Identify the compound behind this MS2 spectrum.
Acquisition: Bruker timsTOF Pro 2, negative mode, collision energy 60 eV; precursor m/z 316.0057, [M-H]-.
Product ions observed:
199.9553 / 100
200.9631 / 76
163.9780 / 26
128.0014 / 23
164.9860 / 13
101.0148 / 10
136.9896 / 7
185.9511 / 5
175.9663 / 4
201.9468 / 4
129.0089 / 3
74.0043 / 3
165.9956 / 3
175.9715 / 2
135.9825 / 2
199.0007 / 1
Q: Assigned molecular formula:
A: C12H10Cl2FN3O2
Q: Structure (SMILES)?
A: NC(=O)C1CC(F)CN1c1nc2cc(Cl)cc(Cl)c2o1
Q: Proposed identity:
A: (2S,4R)-1-(5,7-dichloro-1,3-benzoxazol-2-yl)-4-fluoropyrrolidine-2-carboxamide
